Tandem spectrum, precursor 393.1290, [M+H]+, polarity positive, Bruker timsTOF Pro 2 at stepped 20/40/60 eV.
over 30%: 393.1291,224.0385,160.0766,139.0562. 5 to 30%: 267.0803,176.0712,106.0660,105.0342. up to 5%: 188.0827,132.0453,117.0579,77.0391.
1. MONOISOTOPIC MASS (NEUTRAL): 392.1206
2. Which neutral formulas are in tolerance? C15H24ClF3O6 (+1.0 ppm), C12H21FN8O2S2 (+1.1 ppm), C19H21FN2O4S (+2.8 ppm), C17H21FN6S2 (-9.2 ppm); 160 CHNOPSFCl formulas within 10 ppm
3. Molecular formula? C19H21FN2O4S
4. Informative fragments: 77.0391 = phenyl
5. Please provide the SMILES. COc1ccc(CN(C)S(=O)(=O)c2ccc(N3CCCC3=O)cc2)cc1F
6. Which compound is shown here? N-[(3-fluoro-4-methoxyphenyl)methyl]-N-methyl-4-(2-oxopyrrolidin-1-yl)benzene-1-sulfonamide
